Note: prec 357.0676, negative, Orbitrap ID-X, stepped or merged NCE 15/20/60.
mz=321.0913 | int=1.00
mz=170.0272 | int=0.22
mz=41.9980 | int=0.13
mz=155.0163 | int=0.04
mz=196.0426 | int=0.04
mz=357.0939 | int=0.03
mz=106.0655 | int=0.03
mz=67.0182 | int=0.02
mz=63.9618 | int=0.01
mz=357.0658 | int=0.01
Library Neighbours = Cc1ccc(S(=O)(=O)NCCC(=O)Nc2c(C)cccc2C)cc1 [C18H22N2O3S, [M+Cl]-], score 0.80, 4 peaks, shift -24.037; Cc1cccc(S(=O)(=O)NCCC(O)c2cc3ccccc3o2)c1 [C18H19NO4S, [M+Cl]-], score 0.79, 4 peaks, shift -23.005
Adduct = [M+Cl]-
Formula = C15H18N2O4S
Precursor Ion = C15H18ClN2O4S-
Groups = amide; sulfonamide; benzene ring; furan
Name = N-(3-{[(4-methylphenyl)sulfonyl]amino}propyl)-2-furamide
Smiles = Cc1ccc(S(=O)(=O)NCCCNC(=O)c2ccco2)cc1
